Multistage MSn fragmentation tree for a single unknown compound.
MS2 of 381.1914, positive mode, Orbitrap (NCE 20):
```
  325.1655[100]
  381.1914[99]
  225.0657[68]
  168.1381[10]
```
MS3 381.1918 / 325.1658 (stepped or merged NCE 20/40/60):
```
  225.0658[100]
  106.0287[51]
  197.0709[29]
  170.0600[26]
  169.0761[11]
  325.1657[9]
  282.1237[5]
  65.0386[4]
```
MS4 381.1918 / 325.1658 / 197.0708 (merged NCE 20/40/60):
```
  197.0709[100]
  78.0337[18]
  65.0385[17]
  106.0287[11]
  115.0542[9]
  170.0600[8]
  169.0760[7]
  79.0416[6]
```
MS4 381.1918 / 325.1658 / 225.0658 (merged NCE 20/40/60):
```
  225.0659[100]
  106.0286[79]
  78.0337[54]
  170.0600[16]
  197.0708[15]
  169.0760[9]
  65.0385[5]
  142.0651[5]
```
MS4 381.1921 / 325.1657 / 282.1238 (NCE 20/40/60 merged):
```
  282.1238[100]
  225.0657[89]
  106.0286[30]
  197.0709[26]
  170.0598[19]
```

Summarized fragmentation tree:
C21H25N4O3+, minus C3H4O gives C18H21N4O2+, minus C6H12N2O gives C12H9N2O+
C21H25N4O3+, minus C3H4O gives C18H21N4O2+, minus C5H12N2 gives C13H9N2O2+
C21H25N4O3+, minus C3H4O gives C18H21N4O2+, minus C2H5N gives C16H16N3O2+
What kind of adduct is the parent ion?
[M+H]+
Which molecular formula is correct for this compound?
C21H24N4O3
Translate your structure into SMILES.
CCC(=O)N1CCCN(C(=O)c2cccc(NC(=O)c3cccnc3)c2)CC1
